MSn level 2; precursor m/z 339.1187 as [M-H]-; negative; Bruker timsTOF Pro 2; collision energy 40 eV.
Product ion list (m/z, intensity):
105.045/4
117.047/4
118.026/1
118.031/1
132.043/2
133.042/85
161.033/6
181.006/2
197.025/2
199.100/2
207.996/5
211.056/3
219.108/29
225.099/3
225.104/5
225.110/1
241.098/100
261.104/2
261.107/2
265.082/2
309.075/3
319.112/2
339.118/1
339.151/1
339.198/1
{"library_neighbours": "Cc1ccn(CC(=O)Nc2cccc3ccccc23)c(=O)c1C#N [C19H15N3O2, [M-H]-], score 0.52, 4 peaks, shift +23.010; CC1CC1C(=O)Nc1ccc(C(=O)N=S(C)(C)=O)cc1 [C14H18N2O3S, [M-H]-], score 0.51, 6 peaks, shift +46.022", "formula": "C16H21FN2O3S", "smiles": "CS(C)(=O)=NC(=O)c1ccc(NC(=O)C2CCC(F)CC2)cc1"}
